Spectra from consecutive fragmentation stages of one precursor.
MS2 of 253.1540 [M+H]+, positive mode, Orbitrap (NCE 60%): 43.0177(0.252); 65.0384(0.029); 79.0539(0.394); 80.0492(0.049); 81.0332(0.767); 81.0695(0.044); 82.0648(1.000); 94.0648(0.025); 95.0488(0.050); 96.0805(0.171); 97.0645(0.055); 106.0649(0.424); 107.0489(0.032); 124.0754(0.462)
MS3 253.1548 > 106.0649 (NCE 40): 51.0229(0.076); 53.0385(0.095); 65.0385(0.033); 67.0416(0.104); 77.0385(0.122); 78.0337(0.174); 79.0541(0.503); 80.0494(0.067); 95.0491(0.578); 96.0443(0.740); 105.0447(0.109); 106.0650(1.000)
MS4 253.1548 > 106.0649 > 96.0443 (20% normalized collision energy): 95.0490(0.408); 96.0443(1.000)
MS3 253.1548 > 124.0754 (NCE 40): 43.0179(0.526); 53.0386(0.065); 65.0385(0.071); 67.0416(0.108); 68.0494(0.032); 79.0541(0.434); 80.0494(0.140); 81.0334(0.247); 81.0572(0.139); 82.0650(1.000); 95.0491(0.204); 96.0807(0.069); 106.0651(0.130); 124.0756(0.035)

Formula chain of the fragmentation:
C13H21N2O3+ -(C6H13NO3)-> C7H8N+
C13H21N2O3+ -(C6H11NO2)-> C7H10NO+
{"formula": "C13H20N2O3", "name": "N-[2-(5-methylfuran-2-yl)-2-(morpholin-4-yl)ethyl]acetamide", "smiles": "CC(=O)NCC(c1ccc(C)o1)N1CCOCC1"}
